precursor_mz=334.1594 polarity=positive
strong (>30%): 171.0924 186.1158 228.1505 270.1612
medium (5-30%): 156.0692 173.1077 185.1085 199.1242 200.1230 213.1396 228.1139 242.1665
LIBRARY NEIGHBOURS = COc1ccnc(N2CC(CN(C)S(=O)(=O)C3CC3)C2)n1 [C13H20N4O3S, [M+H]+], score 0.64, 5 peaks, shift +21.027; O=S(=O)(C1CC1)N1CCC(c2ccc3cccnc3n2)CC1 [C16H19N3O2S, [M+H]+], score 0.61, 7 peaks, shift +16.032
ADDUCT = [M+H]+
FORMULA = C17H23N3O2S
RDBE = 8
SMILES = CC(CS(C)=O)N(C)C(=O)c1cc(N(C)C)c2ccccc2n1
INSTRUMENT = Bruker timsTOF Pro 2
COLLISION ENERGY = 40 eV
CCS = 178.1
